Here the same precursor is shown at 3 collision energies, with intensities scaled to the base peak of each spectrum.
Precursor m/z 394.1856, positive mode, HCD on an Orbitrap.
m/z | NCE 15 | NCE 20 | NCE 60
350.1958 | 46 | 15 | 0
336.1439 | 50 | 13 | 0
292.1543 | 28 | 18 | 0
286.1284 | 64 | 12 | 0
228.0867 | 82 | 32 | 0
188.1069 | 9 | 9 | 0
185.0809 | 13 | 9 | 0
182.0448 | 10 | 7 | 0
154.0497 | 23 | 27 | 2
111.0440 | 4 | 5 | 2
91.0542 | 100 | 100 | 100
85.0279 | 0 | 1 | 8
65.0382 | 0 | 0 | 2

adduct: [M+H]+
fragments: 350.1958 C19H28NO5+; 336.1439 C17H22NO6+; 292.1543 C16H22NO4+; 286.1284 C13H20NO6+; 228.0867 C10H14NO5+; 185.0809 C9H13O4+; 182.0448 C8H8NO4+; 154.0497 C7H8NO3+
formula: C20H27NO7
smiles: O(CC(=O)OCC)C1CC(NC(=O)OCc2ccccc2)C2OC(C)(C)OC12
